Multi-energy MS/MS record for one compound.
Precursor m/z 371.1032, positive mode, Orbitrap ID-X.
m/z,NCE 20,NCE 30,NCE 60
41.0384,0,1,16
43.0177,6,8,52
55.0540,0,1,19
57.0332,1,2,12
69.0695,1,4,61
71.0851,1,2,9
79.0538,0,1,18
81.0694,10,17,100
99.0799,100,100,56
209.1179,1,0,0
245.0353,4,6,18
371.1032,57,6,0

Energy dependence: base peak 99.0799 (C6H11O+) at low CE -> 81.0694 (C6H9+) at high CE.
1. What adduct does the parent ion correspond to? [M+H]+
2. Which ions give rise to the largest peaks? 245.0353 C10H8F3N2S+; 99.0799 C6H11O+; 81.0694 C6H9+; 79.0538 C6H7+; 69.0695 C5H9+; 57.0332 C3H5O+; 55.0540 C4H7+; 43.0177 C2H3O+
3. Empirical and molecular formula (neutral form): C17H17F3N2O2S
4. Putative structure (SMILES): CC1(C(=O)Nc2nc(-c3cccc(C(F)(F)F)c3)cs2)CCOCC1
